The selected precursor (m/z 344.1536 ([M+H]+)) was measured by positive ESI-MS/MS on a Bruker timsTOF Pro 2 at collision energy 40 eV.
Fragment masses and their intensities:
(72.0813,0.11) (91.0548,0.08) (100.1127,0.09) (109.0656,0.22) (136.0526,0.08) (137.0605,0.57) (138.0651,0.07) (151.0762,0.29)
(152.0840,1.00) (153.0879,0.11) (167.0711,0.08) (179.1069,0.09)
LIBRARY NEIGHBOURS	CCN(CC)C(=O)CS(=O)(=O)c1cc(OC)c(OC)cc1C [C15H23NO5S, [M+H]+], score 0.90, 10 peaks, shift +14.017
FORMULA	C16H25NO5S
SMILES	CCN(CC)C(=O)C(C)S(=O)(=O)c1cc(OC)c(OC)cc1C
NAME	2-(4,5-dimethoxy-2-methylbenzenesulfonyl)-N,N-diethylpropanamide
